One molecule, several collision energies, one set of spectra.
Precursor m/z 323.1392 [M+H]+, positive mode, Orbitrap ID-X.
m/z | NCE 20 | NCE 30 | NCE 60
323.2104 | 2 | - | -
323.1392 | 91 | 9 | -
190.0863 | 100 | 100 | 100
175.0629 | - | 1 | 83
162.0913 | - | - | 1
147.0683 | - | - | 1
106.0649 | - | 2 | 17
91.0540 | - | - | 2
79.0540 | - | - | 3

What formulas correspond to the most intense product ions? 190.0863 C11H12NO2+; 175.0629 C10H9NO2+; 106.0649 C7H8N+
Formula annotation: C19H18N2O3
Annotated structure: O(C)c1cccc2c(=O)cc(C)n(CC(=O)Nc3ccccc3)c12
